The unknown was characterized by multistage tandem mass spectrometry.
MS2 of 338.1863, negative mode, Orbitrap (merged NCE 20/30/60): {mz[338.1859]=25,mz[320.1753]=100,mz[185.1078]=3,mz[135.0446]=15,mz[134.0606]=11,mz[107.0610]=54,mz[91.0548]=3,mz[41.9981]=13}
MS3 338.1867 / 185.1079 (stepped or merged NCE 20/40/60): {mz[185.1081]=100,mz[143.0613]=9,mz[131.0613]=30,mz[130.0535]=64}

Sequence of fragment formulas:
C20H24N3O2-, minus C8H11NO2 gives C12H13N2-
adduct: [M-H]-
formula: C20H25N3O2
smiles: Cc1ccc(C(=O)NCCCCCC(=O)Nc2ccccc2N)cc1
